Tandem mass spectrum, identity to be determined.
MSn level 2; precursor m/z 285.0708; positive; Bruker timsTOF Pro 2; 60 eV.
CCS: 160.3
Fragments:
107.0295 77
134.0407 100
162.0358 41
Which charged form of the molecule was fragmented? [M+H]+
Deduce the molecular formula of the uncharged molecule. C12H13FN2O3S
Structure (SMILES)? CS(=O)(=O)CCNC(=O)c1c[nH]c2ccc(F)cc12
Compound: 5-fluoro-N-(2-methanesulfonylethyl)-1H-indole-3-carboxamide
